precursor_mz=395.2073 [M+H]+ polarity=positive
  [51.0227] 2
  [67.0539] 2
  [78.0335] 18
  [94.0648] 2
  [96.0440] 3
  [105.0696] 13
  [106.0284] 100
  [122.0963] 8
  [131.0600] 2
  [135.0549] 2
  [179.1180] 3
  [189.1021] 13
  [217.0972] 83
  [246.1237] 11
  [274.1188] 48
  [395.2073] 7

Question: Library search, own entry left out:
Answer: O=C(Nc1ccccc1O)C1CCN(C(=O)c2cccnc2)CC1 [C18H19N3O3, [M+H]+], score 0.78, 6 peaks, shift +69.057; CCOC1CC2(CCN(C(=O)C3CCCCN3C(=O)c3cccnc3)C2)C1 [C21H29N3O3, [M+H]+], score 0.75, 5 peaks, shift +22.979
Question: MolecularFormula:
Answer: C22H26N4O3
Question: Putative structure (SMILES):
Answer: O=C(CNC(=O)C1CCCN(C(=O)c2ccncc2)C1)NCCc1ccccc1
Question: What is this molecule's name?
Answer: N-(2-phenylethyl)-2-{[1-(pyridine-4-carbonyl)piperidin-3-yl]formamido}acetamide
Question: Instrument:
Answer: Orbitrap ID-X
Question: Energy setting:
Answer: merged NCE 20/30/60
